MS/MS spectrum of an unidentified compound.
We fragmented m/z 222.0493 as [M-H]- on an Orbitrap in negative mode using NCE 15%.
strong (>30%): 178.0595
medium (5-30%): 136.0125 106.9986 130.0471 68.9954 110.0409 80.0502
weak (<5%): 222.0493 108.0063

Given [M-H]-, one obtains M = 222.0493 + 1.0073 = 223.0566 Da.
My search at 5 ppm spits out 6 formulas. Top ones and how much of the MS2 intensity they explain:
C7H8F3N3O2 -1.3 ppm, 100%
C8H12F2NO2P -3.6 ppm, 71%
C10H7F2N3O +3.8 ppm, 28%
m/z 68.9954 cannot arise from C8H12F2NO2P, but from C7H8F3N3O2 it is readily CF3-.
Consensus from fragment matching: C7H8F3N3O2 (-1.3 ppm error, RDBE 4).
Assign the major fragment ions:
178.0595 C6H7F3N3-, loss of carbon dioxide (CO2)
136.0125 C3HF3N3-, loss of C4H6O2
68.9954 CF3-, loss of C6H7N3O2
Rough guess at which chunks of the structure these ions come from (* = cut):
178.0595 *c1nnn(C(C)C)c1C(F)(F)F
136.0125 *c1nnn(*)c1C(F)(F)F
68.9954 *C(F)(F)F
Structure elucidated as CC(C)n1nnc(C(=O)O)c1C(F)(F)F; its formula is C7H8F3N3O2.
